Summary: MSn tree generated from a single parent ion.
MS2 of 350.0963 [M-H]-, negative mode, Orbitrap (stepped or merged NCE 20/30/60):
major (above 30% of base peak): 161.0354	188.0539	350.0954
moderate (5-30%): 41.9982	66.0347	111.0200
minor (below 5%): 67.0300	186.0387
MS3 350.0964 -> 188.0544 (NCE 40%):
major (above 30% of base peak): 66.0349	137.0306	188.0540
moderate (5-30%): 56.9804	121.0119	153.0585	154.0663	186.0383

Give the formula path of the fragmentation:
C19H16N3O2S- -(C8H6N2O2)-> C11H10NS-
Question: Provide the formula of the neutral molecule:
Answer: C19H17N3O2S
Question: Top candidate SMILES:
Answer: NC(=O)c1cccc(NC(=O)c2c(-n3cccc3)sc3c2CCC3)c1
